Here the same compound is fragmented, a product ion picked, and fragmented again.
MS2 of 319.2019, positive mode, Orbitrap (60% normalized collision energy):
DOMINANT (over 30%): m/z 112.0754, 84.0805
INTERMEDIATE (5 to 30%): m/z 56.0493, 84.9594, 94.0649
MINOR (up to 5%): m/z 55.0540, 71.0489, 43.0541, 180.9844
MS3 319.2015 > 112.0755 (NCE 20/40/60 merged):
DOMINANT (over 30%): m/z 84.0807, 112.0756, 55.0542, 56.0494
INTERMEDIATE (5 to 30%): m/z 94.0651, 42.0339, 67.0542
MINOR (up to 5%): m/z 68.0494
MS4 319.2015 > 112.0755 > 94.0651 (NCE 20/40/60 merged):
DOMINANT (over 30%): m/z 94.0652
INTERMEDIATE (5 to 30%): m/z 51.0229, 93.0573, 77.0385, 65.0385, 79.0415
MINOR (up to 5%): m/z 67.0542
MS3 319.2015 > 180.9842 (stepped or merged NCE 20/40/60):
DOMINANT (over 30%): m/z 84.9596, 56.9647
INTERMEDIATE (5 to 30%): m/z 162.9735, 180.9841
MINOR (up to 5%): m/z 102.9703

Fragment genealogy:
C18H27N2O3+ -(C12H17NO2)-> C6H10NO+ -(H2O)-> C6H8N+
adduct: [M+H]+
formula: C18H26N2O3
smiles: CCCC(=O)N1CCC(C(=O)Nc2ccc(OCC)cc2)CC1
